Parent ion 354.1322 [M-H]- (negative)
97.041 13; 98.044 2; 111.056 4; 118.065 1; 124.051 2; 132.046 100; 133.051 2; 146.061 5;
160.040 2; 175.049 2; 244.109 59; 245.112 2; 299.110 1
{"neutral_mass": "355.1393", "formula": "C16H17N7O3", "rdbe": "12", "smiles": "Cc1ccc2oc(C(=O)N3CCN(C(=O)Cn4cnnn4)CC3)cc2n1", "name": "1-(4-{5-methylfuro[3,2-b]pyridine-2-carbonyl}piperazin-1-yl)-2-(1H-1,2,3,4-tetrazol-1-yl)ethan-1-one", "instrument": "Bruker timsTOF Pro 2", "collision_energy": "20/40/60 eV combined", "ccs": "196.3"}
